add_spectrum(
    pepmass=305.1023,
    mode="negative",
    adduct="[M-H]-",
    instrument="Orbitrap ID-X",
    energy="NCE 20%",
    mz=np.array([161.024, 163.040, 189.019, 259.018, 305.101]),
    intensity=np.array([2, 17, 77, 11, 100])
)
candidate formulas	C12H22F4S2 (-1.1 ppm), C16H18O6 (-2.5 ppm), C7H17F3N6O2S (+3.3 ppm), C8H20ClFN4O5 (-3.4 ppm); 22 CHNOPSFCl formulas within 5 ppm
formula	C16H18O6
class	Organooxygen compounds / Carbonyl compounds
smiles	Oc1cc(O)c2c(c1)CC(=O)OC(C)CCCC1OC1C2=O
name	10,11-Epoxycurvularin
